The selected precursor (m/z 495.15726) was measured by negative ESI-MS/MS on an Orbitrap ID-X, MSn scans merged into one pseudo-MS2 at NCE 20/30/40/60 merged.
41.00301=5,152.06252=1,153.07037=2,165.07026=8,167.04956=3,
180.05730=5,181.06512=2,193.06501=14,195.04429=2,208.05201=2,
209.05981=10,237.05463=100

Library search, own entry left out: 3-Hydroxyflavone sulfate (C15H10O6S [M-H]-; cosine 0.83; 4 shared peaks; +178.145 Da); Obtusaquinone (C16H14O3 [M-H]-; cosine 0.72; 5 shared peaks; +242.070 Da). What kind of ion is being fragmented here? [M-H]-. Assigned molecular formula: C29H24N2O6. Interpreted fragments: 237.05463 C15H9O3-; 209.05981 C14H9O2-; 193.06501 C14H9O-; 41.00301 C2HO-. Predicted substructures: carboxylic acid; amide; benzene ring; indole. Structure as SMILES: CC(Oc1ccc2c(-c3ccccc3)cc(=O)oc2c1)C(=O)NC(Cc1c[nH]c2ccccc12)C(=O)O. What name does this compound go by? EiM07-19711.
